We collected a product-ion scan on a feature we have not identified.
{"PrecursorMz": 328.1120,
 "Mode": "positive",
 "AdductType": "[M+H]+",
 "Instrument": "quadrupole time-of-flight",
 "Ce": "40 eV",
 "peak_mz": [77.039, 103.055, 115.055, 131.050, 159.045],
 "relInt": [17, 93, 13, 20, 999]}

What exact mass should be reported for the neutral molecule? 327.1041
Which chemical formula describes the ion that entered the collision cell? C17H18N3O2S+
Main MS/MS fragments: 159.045 C10H7O2+, 103.055 C8H7+
What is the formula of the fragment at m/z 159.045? C10H7O2+
Identify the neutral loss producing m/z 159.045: C7H11N3S
Chemical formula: C17H17N3O2S
Compute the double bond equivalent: 11
Which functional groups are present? amide, benzene ring, piperazine, furan, thiazole
Identified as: 1-(3-methyl-1-benzofuran-2-carbonyl)-4-(1,3-thiazol-2-yl)piperazine
Putative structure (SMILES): Cc1c(C(=O)N2CCN(c3nccs3)CC2)oc2ccccc12
